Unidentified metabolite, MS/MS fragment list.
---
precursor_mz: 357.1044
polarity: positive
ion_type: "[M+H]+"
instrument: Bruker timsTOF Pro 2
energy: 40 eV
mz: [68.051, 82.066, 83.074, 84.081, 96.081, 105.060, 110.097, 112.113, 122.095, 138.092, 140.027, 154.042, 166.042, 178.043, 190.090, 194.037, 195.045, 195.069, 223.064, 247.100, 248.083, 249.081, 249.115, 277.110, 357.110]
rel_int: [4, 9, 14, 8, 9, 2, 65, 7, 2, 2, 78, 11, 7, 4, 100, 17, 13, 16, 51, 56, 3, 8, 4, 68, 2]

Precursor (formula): C16H22ClN2O3S+. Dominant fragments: 277.110 C15H18ClN2O+, 247.100 C14H16ClN2+, 190.090 C8H16NO2S+, 140.027 C7H7ClN+, 110.097 C7H12N+. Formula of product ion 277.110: C15H18ClN2O+. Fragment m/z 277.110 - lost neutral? CH4O2S. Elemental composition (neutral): C16H21ClN2O3S. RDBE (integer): 7. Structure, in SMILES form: CS(=O)(=O)C1CCCN(C2CCN(c3cccc(Cl)c3)C2=O)C1.
